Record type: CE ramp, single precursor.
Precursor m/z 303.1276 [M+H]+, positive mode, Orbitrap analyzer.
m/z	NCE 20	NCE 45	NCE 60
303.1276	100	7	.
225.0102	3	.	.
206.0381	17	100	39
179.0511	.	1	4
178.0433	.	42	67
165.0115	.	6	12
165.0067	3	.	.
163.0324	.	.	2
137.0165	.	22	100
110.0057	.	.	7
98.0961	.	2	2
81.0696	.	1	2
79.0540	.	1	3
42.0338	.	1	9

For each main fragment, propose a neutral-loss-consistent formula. 206.0381 C9H8N3OS+, 178.0433 C8H8N3S+. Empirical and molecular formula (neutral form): C15H18N4OS. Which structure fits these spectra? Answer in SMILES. Cc1nc(N)c2c(C)c(C(=O)N3CCCC4CC43)sc2n1.
